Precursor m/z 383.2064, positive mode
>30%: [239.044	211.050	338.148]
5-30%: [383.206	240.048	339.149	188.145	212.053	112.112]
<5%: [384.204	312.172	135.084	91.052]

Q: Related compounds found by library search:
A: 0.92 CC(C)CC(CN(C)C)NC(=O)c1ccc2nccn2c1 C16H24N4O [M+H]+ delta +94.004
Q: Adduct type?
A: [M+Na]+
Q: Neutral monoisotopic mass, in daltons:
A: 360.2161
Q: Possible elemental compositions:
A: C17H33N2O4P (-1.7 ppm), C19H28N4O3 (+2.9 ppm), C14H26F2N8O (-7.2 ppm); 28 CHNOPSFCl formulas within 10 ppm
Q: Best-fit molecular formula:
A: C19H28N4O3
Q: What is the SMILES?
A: CCNC(=O)NC(=O)CNC(C(=O)N1CCC(C)CC1)c1ccccc1
Q: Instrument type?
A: Bruker timsTOF Pro 2
Q: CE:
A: 20/40/60 eV combined
Q: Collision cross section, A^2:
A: 200.0
